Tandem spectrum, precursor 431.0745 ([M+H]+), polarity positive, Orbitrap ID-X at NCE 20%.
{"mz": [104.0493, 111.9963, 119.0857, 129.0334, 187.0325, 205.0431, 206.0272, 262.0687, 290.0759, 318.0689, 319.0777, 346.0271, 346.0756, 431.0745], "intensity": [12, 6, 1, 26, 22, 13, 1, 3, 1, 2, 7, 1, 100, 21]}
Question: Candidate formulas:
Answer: C21H14N6OS2 (+0.4 ppm), C11H25Cl2FN4O4S2 (-1.4 ppm), C11H22Cl2F2N4O5S (+3.8 ppm); 168 CHNOPSFCl formulas within 5 ppm
Question: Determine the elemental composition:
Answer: C21H14N6OS2
Question: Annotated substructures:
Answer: benzene ring; pyrazole; thiazole
Question: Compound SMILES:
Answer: O=c1c(N=Nc2nccs2)c(-c2ccccc2)[nH]n1-c1nc(-c2ccccc2)cs1
Question: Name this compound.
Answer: BTSA1
